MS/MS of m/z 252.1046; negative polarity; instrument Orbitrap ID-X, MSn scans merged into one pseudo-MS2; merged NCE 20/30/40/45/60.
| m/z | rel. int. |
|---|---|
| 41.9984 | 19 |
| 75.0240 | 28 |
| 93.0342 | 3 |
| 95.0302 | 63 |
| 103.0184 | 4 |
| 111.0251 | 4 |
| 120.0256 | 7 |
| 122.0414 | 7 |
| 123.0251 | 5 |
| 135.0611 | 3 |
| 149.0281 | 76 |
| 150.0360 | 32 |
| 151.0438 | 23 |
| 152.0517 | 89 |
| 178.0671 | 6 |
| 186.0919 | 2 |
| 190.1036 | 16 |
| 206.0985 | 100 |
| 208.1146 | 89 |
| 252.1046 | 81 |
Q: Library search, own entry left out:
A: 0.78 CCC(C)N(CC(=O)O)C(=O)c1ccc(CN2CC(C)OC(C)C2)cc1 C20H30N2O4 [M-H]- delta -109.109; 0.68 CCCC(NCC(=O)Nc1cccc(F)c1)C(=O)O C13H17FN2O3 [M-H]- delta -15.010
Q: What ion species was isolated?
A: [M-H]-
Q: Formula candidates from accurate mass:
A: C6H16FN7OS (-0.9 ppm), C13H16FNO3 (+1.8 ppm), C11H18F3NS (+2.7 ppm), C10H17F2NO4 (-2.7 ppm); 7 CHNOPSFCl formulas within 5 ppm
Q: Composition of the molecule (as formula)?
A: C13H16FNO3
Q: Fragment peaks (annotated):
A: 208.1146 C12H15FNO-, 206.0985 C12H13FNO-, 152.0517 C8H7FNO-
Q: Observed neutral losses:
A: CO2 (carbon dioxide) to 208.1146, CH2O2 (formic acid (or H2O + CO)) to 206.0985
Q: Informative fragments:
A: 41.9984 = cyanate
Q: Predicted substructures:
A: carboxylic acid; amide; benzene ring; aryl fluoride
Q: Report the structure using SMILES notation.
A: CCC(C)N(CC(=O)O)C(=O)c1ccc(F)cc1
